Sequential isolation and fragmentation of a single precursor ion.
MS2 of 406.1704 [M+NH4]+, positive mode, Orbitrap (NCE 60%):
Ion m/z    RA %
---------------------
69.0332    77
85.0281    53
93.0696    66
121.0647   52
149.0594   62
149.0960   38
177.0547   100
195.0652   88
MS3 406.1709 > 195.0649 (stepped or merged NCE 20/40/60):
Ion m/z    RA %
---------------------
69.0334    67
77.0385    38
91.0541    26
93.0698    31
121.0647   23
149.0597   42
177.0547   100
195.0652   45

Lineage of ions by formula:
C17H28NO10+ -(C7H17NO6)-> C10H11O4+
1. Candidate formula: C17H24O10
2. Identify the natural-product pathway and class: Terpenoids > Monoterpenoids > Iridoids monoterpenoids
3. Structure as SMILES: COC(=O)C1=COC(OC2OC(CO)C(O)C(O)C2O)C2C(C)CC(=O)C12
4. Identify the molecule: Verbenalin
